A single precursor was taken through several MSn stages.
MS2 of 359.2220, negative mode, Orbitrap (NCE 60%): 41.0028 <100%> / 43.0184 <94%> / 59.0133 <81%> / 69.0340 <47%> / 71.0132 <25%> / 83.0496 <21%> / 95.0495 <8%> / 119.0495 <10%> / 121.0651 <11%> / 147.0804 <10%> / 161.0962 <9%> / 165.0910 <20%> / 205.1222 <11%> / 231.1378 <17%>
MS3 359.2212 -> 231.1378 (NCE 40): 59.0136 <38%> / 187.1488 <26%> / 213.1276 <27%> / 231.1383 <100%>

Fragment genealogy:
C22H31O4- -(C7H12O2)-> C15H19O2-
What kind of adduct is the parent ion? [M-H]-. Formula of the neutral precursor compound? C22H32O4. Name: Iloprost. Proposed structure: C(=CC(O)C(C)CC#CC)C1C(O)CC2CC(=CCCCC(=O)O)CC21.
